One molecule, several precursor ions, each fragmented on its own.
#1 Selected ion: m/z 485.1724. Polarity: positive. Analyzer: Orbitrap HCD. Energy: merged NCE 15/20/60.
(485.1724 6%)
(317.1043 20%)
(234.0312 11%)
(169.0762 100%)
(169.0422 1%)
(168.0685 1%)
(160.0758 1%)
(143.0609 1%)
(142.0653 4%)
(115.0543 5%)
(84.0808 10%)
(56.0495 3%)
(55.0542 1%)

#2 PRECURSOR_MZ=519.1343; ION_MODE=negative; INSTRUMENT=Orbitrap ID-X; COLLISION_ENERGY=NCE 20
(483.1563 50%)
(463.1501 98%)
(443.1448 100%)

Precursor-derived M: 484.1651 from 485.1724 as [M+H]+, 484.1649 from 519.1343 as [M+Cl]-.
Q: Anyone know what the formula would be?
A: C24H23F3N6S
Q: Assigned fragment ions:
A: from the [M+H]+ precursor, 317.1043 C13H16F3N4S+; 234.0312 C8H7F3N3S+; 169.0762 C11H9N2+; 115.0543 C9H7+; 84.0808 C5H10N+
Q: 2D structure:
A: Cc1c(CN2CCC(Nc3ncnc4sc(CC(F)(F)F)cc34)CC2)ccc2[nH]c(C#N)cc12
